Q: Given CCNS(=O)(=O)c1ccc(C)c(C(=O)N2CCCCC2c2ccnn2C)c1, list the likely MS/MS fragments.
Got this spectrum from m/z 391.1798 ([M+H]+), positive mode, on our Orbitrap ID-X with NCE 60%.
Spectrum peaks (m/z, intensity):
# intense [above 30% of base peak]
226.0531 183.0107 149.0229 135.0436 134.0959 119.0487 91.0539 83.0600
# moderate [5-30%]
199.0532 135.0913 134.0359 110.0597 107.0487 106.0648 94.0647 93.0444 79.0538 67.0539 57.0697 46.0649
